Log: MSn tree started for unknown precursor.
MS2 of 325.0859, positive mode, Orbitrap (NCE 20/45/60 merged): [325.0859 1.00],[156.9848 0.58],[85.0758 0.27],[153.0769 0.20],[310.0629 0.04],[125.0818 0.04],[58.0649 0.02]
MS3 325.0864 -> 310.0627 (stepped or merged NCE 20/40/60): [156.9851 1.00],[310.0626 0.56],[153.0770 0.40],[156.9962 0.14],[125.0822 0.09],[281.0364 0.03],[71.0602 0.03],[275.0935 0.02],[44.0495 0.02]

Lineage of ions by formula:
C14H15ClFN4O2+ -(CH3)-> C13H12ClFN4O2+
Adduct: [M+H]+
Formula: C14H14ClFN4O2
Smiles: COc1ncc(NC(=O)c2ccc(F)cc2Cl)c(N(C)C)n1
